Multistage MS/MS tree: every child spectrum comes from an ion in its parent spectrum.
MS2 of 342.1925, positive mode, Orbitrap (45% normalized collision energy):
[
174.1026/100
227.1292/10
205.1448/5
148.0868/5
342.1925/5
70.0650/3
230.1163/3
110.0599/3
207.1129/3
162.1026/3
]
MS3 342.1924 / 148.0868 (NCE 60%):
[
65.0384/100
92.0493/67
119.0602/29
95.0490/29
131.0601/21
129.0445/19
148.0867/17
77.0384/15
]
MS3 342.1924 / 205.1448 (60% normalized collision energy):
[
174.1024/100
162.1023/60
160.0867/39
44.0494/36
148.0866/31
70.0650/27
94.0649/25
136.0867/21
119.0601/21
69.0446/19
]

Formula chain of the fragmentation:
C18H24N5O2+, minus C10H14N2O2 gives C8H10N3+
C18H24N5O2+, minus C7H7NO2 gives C11H17N4+
adduct	[M+H]+
formula	C18H23N5O2
smiles	Cc1noc(C)c1CC(=O)N(C)C1CN(c2cc3c(nn2)CCC3)C1
